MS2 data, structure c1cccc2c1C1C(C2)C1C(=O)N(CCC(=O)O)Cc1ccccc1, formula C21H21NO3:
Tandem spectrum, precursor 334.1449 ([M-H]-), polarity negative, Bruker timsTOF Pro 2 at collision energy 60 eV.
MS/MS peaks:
up to 5% | 102.0344 / 127.0549 / 131.0495 / 132.0456 / 155.0507 / 156.0565 / 171.0682
5 to 30% | 77.0396 / 115.0548 / 128.0626
over 30% | 129.0705 / 157.0653
